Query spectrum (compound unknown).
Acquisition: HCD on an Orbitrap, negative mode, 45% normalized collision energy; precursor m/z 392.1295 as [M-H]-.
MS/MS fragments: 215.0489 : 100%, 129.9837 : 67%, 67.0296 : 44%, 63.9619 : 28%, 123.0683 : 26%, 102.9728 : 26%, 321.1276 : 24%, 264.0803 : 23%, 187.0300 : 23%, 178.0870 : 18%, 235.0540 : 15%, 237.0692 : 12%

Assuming [M-H]-, what neutral mass results? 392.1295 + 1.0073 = 393.1368 Da.
Entry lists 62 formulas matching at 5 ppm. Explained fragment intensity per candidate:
C15H24FN3O6S -0.5 ppm, 94%
C11H23N9O3S2 +0.6 ppm, 100%
C18H23N3O5S +2.4 ppm, 100%
Fragment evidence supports C18H23N3O5S and C11H23N9O3S2 equally; accepted formula C18H23N3O5S at +2.4 ppm with RDBE 9.
What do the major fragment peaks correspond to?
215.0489 C8H11N2O3S-, loss of C10H11NO2
129.9837 C3H2N2O2S-, loss of C15H20NO3
123.0683 C7H9NO-, loss of C11H13N2O4S
67.0296 C3H3N2-, loss of C15H19NO5S
63.9619 O2S-, loss of C18H22N3O3
Match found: C18H23N3O5S / CN(c1cccc(CCC(=O)O)c1)S(=O)(=O)c1cnn(C2CCOCC2)c1
